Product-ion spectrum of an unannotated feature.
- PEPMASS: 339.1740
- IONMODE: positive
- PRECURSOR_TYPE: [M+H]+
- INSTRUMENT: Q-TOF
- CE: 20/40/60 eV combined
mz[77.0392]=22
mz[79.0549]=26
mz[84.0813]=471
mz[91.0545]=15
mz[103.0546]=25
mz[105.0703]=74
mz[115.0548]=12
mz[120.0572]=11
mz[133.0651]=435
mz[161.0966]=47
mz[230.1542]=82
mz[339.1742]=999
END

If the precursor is [M+H]+, then M = 339.1740 - 1.0073 = 338.1667 Da.
Formula: C17H26N2O3S, +0.9 ppm, RDBE 6 (one of 42 candidates at 10 ppm).
Sub-formulas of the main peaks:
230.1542 C15H20NO+, loss of C2H7NO2S
161.0966 C11H13O+, loss of C6H14N2O2S
133.0651 C9H9O+, loss of C8H18N2O2S
105.0703 C8H9+, loss of C9H18N2O3S
84.0813 C5H10N+, loss of C12H17NO3S
Each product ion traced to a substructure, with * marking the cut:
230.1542 *C1CCN(CCCc2ccc3c(c2)CCO3)C1
161.0966 *CCCc1ccc2c(c1)CCO2
133.0651 *Cc1ccc2c(c1)CCO2
84.0813 *CN1CCC(*)C1
Compound: CCNS(=O)(=O)C1CCN(CCCc2ccc3c(c2)CCO3)C1; Formula: C17H26N2O3S
